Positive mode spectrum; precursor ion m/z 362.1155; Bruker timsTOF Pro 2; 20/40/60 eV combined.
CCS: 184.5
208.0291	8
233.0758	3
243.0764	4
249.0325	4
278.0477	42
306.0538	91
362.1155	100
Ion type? [M+Na]+. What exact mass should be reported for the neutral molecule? 339.1262. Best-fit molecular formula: C15H19ClFN5O. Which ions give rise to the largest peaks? 306.0538 C11H11ClFN5NaO+, 208.0291 C9H9ClFNNa+. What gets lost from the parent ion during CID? C4H8 (butene) to 306.0538. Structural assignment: CC(C)N(C(=O)c1nnn(C(C)(C)C)n1)c1ccc(F)cc1Cl.
